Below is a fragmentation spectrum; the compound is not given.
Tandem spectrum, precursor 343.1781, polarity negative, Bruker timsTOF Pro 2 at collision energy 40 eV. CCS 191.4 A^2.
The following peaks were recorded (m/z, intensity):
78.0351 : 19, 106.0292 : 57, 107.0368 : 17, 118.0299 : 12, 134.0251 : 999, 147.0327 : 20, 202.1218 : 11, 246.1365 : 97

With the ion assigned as [M-H]-, the free molecule has mass 343.1781 + 1.0073 = 344.1854.
Formula: C18H24N4O3, +1.6 ppm, RDBE 9 (one of 43 candidates at 10 ppm).
Here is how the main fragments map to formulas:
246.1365 C14H18N2O2-, loss of C4H5N2O
134.0251 C7H4NO2-, loss of C11H19N3O
106.0292 C6H4NO-, loss of C12H19N3O2
Portions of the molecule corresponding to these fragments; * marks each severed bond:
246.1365 *Oc1ccc(NC(=O)CCC2CCNCC2)cc1
134.0251 *Oc1ccc(NC(*)=O)cc1
106.0292 *Nc1ccc(O*)cc1
ID: c1(COc2ccc(NC(=O)CCC3CCNCC3)cc2)nc(C)no1  FORMULA: C18H24N4O3
